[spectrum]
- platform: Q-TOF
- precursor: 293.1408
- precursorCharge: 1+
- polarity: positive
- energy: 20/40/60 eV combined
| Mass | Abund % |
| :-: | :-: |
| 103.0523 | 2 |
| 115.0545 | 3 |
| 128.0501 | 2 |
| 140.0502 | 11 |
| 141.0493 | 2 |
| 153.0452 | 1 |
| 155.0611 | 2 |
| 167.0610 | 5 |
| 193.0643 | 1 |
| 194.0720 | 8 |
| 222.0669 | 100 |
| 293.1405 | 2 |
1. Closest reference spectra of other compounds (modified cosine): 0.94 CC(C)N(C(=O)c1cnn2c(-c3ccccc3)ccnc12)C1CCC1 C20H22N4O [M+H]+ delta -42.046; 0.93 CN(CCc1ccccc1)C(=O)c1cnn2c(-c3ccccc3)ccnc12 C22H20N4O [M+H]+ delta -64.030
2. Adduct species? [M+H]+
3. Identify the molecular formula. C17H16N4O
4. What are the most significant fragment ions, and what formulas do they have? 222.0669 C13H8N3O+; 194.0720 C12H8N3+
5. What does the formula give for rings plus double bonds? 12
6. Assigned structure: CN(C(=O)c1cnn2c(-c3ccccc3)ccnc12)C1CC1
